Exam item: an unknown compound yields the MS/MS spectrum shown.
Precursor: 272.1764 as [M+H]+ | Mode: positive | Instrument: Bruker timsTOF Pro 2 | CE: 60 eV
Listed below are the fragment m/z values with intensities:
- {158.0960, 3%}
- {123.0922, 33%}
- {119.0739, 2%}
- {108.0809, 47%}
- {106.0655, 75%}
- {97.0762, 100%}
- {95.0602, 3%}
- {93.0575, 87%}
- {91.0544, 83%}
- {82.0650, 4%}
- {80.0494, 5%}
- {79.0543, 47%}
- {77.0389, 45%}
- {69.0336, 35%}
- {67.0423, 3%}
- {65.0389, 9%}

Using [M+H]+, the arithmetic 272.1764 - 1.0073 gives 271.1691 Da for M.
Mass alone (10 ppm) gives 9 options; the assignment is C16H21N3O, error +2.4 ppm, RDBE 8.
Interpreting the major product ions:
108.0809 C7H10N+, loss of C9H12N2O
106.0655 C7H8N+, loss of C9H14N2O
97.0762 C5H9N2+, loss of C11H13NO
93.0575 C6H7N+, loss of C10H15N2O
91.0544 C7H7+, loss of C9H15N3O
79.0543 C6H7+, loss of C10H15N3O
77.0389 C6H5+, loss of C10H17N3O; phenyl
Solution: 3-(3,5-dimethyl-1H-pyrazol-1-yl)-N-(4-methylphenyl)butanamide (C16H21N3O), SMILES Cc1ccc(NC(=O)CC(C)n2nc(C)cc2C)cc1.
